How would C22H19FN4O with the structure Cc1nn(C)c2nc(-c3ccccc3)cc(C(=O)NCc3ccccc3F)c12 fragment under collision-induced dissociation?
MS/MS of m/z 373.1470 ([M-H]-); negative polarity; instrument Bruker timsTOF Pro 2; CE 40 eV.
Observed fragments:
m/z: 95.031; 102.035; 178.066; 179.061; 207.081; 222.104; 353.140
norm. int.: 4; 10; 3; 5; 91; 100; 4
ion: C6H4F-; C7H4N-; -; -; -; C14H12N3-; C22H17N4O-
CCS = 197.0
